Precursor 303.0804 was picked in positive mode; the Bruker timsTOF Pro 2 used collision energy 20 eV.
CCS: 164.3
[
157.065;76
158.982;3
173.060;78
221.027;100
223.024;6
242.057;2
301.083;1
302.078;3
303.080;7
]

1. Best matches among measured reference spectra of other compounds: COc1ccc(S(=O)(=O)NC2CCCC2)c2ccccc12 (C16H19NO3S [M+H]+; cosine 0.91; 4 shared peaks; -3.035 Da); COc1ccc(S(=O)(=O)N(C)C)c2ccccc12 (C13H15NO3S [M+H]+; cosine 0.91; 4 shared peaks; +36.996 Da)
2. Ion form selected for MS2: [M+H]+
3. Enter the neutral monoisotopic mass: 302.0725
4. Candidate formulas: C15H14N2O3S (+2.0 ppm), C12H13ClF2N4O (-4.9 ppm), C10H20FO5PS (-7.2 ppm), C8H14F3N4O3P (-8.1 ppm), C10H12F2N6OS (-10.0 ppm); 59 CHNOPSFCl formulas within 10 ppm
5. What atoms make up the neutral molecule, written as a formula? C15H14N2O3S
6. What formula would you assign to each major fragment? 221.027 C11H9O3S+, 157.065 C11H9O+
7. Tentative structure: COc1ccc(S(=O)(=O)n2ccnc2C)c2ccccc12
